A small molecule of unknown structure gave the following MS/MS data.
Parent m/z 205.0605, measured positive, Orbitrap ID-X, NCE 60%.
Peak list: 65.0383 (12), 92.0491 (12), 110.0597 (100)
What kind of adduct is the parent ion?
[M+H]+
Based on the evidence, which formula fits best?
C10H8N2O3
Predicted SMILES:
Cc1cccn2c(=O)c(C(=O)O)cnc12
Name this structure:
9-METHYL-4-OXO-4H-PYRIDO[1,2-A]PYRIMIDINE-3-CARBOXYLIC ACID
